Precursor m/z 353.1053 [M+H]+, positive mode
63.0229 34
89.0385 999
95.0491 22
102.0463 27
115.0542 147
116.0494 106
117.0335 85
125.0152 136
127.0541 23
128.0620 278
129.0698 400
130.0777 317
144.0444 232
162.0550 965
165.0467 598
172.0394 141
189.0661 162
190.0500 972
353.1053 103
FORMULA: C20H17ClN2O2
FRAGMENTS: 189.0661 C10H9N2O2+; 165.0467 C10H10Cl+; 144.0444 C9H6NO+; 130.0777 C10H10+; 129.0698 C10H9+; 128.0620 C10H8+; 115.0542 C9H7+; 89.0385 C7H5+
SMILES: c1(=O)[nH]c(C(=O)NC2CC(c3cccc(Cl)c3)C2)cc2ccccc12
INSTRUMENT: Orbitrap ID-X, MSn scans merged into one pseudo-MS2
COLLISION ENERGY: NCE 20/30/40/60 merged
